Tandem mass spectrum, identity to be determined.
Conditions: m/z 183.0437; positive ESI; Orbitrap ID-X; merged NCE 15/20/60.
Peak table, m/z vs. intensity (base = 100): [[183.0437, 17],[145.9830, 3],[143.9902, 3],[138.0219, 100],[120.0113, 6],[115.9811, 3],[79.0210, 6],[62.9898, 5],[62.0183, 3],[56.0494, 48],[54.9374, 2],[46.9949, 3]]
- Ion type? [M+H]+
- What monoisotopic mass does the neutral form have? 182.0361
- Major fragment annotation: 138.0219 C3H8NO3S+; 120.0113 C3H6NO2S+; 62.9898 CH3OS+; 56.0494 C3H6N+; 46.9949 CH3S+
- What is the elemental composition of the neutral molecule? C4H10N2O4S
- DBE: 1
- Which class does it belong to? Organosulfonic acids and derivatives
- Structure, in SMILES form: NC(=O)CNCCS(=O)(=O)O
